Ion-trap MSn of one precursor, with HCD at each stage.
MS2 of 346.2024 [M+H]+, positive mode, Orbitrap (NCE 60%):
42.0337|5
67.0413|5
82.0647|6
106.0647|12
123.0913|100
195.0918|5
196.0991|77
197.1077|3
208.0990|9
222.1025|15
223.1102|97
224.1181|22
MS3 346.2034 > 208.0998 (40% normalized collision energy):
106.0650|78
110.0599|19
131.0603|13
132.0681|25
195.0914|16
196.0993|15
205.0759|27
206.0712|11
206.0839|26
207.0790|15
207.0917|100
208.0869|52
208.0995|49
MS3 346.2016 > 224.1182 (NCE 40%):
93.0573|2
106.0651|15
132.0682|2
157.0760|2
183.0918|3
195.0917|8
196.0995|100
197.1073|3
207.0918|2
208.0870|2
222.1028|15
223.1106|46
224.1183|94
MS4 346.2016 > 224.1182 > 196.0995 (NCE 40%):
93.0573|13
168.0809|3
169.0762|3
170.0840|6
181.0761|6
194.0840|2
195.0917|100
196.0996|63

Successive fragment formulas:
C21H24N5+ -(C7H12N3)-> C14H12N2+
C21H24N5+ -(C7H10N2)-> C14H14N3+ -(CH2N)-> C13H12N2+
Formula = C21H23N5
Smiles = Cc1cccn2cc(-c3ccc(NC(C)c4cc(C)n(C)n4)cc3)nc12
